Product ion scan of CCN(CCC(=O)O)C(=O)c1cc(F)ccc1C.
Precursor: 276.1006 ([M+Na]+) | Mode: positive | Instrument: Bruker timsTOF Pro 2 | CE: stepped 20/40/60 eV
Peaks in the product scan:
[m/z 137.040: 100 <C8H6FO+> | m/z 109.046: 58 <C7H6F+> | m/z 276.102: 57 <C13H16FNNaO3+> | m/z 236.112: 35 <C13H15FNO2+> | m/z 83.028: 21 | m/z 154.032: 12 | m/z 236.103: 10 | m/z 194.100: 7 <C11H13FNO+> | m/z 122.057: 5 <C5H9NNaO+> | m/z 122.060: 5]
